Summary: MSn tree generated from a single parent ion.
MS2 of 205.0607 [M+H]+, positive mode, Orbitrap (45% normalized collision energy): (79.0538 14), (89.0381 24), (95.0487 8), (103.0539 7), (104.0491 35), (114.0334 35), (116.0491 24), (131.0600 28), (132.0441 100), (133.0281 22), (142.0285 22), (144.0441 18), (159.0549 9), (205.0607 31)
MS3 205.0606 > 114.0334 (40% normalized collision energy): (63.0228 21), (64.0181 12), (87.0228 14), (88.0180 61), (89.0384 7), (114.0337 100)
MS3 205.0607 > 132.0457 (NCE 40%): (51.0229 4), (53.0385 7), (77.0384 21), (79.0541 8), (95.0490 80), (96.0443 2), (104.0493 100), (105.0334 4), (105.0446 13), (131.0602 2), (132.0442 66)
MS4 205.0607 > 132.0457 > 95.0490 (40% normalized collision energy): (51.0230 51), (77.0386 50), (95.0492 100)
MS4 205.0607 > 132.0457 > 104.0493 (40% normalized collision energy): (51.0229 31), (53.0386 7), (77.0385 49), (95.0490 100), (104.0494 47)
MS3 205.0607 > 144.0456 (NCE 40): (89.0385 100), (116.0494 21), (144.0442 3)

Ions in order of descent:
C10H9N2O3+ -(C2H5NO3)-> C8H4N+
Elemental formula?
C10H8N2O3
Canonical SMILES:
O=C(O)C1=NNC(=O)C1c1ccccc1
